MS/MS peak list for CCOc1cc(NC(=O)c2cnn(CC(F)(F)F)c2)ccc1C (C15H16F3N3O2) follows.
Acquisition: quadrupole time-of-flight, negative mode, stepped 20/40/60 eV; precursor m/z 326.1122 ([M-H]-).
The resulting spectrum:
FAINT (0-5%) at m/z 82.010, 102.016, 127.995, 148.040, 213.055, 214.062, 277.068, 296.065.
MODERATE (5-30%) at m/z 89.015, 149.033, 297.073, 306.107.
INTENSE (30-100%) at m/z 109.021, 129.027, 326.112.
